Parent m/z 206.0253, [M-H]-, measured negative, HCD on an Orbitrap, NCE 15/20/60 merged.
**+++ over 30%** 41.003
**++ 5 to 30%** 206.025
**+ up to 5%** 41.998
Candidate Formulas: C6H5N7S (-0.7 ppm), C8H8F3NS (-1.8 ppm), C13H5NO2 (+2.6 ppm), C10H6FNO3 (-2.9 ppm); 6 CHNOPSFCl formulas within 5 ppm
Formula: C10H6FNO3
Rdbe: 8
Smiles: O=C(O)c1cc(-c2cccc(F)c2)no1
